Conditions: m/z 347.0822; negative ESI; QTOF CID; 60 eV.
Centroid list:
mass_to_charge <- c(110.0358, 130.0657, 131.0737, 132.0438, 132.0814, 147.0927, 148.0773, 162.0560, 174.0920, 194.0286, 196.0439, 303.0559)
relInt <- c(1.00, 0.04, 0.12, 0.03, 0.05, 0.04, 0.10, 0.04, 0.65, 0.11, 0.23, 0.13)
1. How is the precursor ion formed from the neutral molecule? [M-H]-
2. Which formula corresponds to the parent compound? C15H16N4O4S
3. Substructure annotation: amide; phenol; aniline nitrogen; sulfonamide; benzene ring
4. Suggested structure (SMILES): c1(NS(=O)(=O)c2ccc3c(c2)N(C(C)=O)CCC3)ccc(O)nn1
5. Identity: 1-acetyl-N-(6-hydroxypyridazin-3-yl)-1,2,3,4-tetrahydroquinoline-7-sulfonamide
